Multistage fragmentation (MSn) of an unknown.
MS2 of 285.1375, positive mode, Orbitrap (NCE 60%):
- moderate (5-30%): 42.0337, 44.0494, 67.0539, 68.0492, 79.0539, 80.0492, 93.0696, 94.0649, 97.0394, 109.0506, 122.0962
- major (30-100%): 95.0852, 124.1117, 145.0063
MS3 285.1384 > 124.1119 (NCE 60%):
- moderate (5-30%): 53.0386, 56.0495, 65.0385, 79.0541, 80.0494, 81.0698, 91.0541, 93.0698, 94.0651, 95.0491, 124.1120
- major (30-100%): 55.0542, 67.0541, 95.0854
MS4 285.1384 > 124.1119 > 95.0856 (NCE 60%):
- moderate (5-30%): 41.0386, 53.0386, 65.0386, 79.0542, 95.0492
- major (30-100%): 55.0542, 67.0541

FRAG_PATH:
C12H21N4O2S+ -(C4H7N3O2S)-> C8H14N+ -(CH3N)-> C7H11+
Question: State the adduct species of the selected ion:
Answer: [M+H]+
Question: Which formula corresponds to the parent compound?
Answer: C12H20N4O2S
Question: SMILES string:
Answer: Cc1[nH]ncc1S(=O)(=O)N1CC2CCCC(N)C2C1
